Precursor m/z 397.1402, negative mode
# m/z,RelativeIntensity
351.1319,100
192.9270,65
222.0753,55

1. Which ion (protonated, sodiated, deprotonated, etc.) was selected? [M+HCOO]-
2. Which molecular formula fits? C20H20N2O4
3. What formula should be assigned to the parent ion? C21H21N2O6-
4. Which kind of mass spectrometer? Orbitrap ID-X
5. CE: NCE 15
